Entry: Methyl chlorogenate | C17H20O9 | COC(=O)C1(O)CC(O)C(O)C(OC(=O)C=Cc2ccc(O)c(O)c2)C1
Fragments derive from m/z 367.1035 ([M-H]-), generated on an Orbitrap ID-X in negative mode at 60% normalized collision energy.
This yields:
85.0292 7 C4H5O2-
107.0500 3 C7H7O-
133.0293 17 C8H5O2-
134.0371 11 C8H6O2-
135.0449 100 C8H7O2-
161.0242 19 C9H5O3-
179.0347 6 C9H7O4-
